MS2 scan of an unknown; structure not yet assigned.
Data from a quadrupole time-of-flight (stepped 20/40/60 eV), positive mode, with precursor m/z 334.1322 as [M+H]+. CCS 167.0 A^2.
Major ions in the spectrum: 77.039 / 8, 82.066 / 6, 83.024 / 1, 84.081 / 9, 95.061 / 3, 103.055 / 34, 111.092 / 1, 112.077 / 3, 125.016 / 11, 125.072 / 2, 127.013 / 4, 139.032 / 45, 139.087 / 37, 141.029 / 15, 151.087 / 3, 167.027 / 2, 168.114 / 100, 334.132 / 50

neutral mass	333.1244
precursor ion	C17H21ClN3O2+
fragments	168.114 C8H14N3O+; 139.087 C7H11N2O+; 139.032 C8H8Cl+; 125.016 C7H6Cl+; 103.055 C8H7+; 84.081 C5H10N+; 82.066 C5H8N+; 77.039 C6H5+
diagnostic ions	125.016 = chlorobenzyl, 84.081 = tetrahydropyridinium (piperidine type), 77.039 = phenyl
formula	C17H20ClN3O2
rdbe	9
groups	amide; benzene ring; piperidine; aryl chloride
smiles	Cc1noc(C2CCCN(C(=O)CCc3ccccc3Cl)C2)n1
